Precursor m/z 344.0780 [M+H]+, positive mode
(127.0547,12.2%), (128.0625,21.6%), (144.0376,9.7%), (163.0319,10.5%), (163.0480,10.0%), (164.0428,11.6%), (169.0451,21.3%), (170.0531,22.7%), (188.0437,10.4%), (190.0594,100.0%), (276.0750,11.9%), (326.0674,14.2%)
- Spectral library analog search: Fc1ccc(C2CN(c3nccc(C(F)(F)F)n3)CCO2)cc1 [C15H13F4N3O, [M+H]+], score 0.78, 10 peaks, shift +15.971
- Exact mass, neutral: 343.0699
- Formulas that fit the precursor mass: C15H13ClF3N3O (+2.3 ppm), C13H15FN3O5P (-7.6 ppm), C15H19Cl2N3S (+8.9 ppm), C8H12F3N7O3S (+9.6 ppm); 91 CHNOPSFCl formulas within 10 ppm
- Which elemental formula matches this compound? C15H13ClF3N3O
- Give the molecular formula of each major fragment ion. 326.0674 C15H12ClF3N3+, 190.0594 C7H7F3N3+, 127.0547 C10H7+
- Resolved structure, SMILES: FC(F)(F)c1ccnc(N2CCOC(c3cccc(Cl)c3)C2)n1
- MS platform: Bruker timsTOF Pro 2
- Which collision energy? 40 eV
- CCS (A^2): 174.8
